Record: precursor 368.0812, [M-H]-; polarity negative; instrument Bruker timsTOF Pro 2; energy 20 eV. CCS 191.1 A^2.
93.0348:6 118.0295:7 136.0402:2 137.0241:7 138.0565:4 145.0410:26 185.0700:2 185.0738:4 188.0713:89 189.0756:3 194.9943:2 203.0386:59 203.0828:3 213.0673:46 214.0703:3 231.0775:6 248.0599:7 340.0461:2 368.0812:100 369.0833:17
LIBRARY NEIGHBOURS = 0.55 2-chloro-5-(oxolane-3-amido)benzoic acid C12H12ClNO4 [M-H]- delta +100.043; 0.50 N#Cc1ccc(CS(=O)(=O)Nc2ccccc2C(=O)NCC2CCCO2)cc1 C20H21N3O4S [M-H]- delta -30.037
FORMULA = C19H16ClN3O3
PRECURSOR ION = C19H15ClN3O3-
FRAGMENTS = 248.0599 C12H11ClN3O-, 203.0386 C11H8ClN2-, 188.0713 C11H10NO2-, 145.0410 C8H5N2O-, 118.0295 C7H4NO-
SMILES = O=C(c1ccccc1O)N1CCCC1c1nc(-c2cccc(Cl)c2)no1
